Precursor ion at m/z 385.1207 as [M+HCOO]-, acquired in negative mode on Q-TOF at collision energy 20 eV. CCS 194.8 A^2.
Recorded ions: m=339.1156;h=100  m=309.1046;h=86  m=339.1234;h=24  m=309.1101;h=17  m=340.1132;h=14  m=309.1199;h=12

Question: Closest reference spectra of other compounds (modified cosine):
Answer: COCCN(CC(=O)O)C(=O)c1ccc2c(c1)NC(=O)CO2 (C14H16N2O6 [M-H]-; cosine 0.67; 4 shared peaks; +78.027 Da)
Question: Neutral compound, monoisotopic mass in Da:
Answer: 340.1223
Question: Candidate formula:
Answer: C19H17FN2O3
Question: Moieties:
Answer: amide; alcohol; benzene ring; aryl fluoride
Question: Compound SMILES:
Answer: O=C(Cc1coc(-c2ccc(F)cc2)n1)NC(CO)c1ccccc1
